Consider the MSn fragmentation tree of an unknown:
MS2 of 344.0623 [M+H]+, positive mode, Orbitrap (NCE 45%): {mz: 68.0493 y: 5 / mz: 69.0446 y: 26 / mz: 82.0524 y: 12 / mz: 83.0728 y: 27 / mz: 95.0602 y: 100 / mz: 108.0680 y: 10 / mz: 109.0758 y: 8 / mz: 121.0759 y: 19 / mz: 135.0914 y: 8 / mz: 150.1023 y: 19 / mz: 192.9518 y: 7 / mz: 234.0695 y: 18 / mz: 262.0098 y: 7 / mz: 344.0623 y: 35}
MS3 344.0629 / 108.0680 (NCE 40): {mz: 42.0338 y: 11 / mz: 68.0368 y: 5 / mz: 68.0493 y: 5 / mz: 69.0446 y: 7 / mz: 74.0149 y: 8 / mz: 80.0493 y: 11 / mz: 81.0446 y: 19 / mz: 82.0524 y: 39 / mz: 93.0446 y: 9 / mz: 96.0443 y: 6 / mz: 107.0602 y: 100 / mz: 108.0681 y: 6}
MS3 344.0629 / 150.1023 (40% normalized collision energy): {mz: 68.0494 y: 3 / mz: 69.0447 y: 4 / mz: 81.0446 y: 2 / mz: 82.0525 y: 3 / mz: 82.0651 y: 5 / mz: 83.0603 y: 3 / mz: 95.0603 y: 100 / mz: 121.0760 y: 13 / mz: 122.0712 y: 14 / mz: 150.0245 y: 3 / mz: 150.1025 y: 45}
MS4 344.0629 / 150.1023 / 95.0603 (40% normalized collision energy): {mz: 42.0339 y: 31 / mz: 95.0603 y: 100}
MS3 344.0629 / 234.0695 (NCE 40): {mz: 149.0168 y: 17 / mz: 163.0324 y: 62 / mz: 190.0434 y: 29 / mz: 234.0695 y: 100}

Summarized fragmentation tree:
C14H16ClFN3O2S+, minus C8H8ClFNO2S gives C6H8N2+
C14H16ClFN3O2S+, minus C6H4ClFO2S gives C8H12N3+, minus C3H5N gives C5H7N2+
formula: C14H15ClFN3O2S
smiles: O=S(=O)(c1cc(Cl)ccc1F)N1CCCC(c2ncc[nH]2)C1
